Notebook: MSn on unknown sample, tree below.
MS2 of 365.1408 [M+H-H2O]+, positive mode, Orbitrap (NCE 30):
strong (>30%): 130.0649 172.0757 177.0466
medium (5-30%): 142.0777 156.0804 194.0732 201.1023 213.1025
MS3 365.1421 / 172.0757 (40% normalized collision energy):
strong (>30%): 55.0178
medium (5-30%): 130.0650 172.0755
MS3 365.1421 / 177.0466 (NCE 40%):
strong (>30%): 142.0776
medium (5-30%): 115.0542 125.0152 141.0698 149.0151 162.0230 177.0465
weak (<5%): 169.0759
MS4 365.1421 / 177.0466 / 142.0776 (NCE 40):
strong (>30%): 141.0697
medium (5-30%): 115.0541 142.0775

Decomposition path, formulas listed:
C22H22ClN2O+, minus C11H12ClN gives C11H10NO+
C22H22ClN2O+, minus C11H12N2O gives C11H10Cl+, minus Cl gives C11H10+
- What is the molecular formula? C22H23ClN2O2
- Which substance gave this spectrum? 1-[4-(4-chlorophenyl)-4-hydroxypiperidin-1-yl]-3-(1H-indol-3-yl)propan-1-one
- Give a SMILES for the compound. O=C(CCc1c[nH]c2ccccc12)N1CCC(O)(c2ccc(Cl)cc2)CC1
